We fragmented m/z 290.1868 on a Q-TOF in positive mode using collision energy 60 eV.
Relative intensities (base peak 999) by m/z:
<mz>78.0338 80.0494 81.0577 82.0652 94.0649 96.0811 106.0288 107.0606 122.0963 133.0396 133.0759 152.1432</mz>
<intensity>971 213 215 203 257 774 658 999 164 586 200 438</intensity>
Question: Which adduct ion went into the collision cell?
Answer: [M+H]+
Question: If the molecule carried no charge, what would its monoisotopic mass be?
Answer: 289.1790
Question: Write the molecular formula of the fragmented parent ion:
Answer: C16H24N3O2+
Question: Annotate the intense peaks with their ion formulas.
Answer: 107.0606 C6H7N2+; 96.0811 C6H10N+; 78.0338 C5H4N+
Question: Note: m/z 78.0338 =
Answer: C5H4N+
Question: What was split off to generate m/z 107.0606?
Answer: C10H17NO2
Question: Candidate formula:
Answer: C16H23N3O2
Question: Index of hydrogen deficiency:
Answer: 7
Question: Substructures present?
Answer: carboxylic acid, tertiary amine, aniline nitrogen, pyridine, piperidine, pyrrolidine
Question: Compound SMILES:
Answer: CN1CCC(C2CCN(c3ncccc3C(=O)O)C2)CC1
